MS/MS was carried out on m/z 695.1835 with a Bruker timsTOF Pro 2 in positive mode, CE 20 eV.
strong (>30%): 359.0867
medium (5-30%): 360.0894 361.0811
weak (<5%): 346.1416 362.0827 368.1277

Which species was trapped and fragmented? [2M+Na]+. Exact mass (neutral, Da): 336.0966. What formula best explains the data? C16H20N2O2S2. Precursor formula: C32H40N4NaO4S4+.
